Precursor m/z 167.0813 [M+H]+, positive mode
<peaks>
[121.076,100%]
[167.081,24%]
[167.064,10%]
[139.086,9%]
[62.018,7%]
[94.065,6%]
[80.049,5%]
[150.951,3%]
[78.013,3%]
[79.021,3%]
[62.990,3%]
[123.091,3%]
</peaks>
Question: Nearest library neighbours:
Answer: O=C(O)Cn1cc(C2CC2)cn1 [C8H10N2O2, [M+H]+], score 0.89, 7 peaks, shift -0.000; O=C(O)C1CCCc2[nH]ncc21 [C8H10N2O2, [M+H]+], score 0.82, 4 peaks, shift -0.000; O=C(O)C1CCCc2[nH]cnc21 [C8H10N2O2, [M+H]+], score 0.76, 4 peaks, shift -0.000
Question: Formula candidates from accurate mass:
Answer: C8H10N2O2 (-1.2 ppm)
Question: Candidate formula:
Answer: C8H10N2O2
Question: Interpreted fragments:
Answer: 139.086 C7H11N2O+, 121.076 C7H9N2+, 94.065 C6H8N+, 80.049 C5H6N+
Question: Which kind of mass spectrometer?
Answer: Orbitrap ID-X
Question: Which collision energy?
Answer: NCE 30
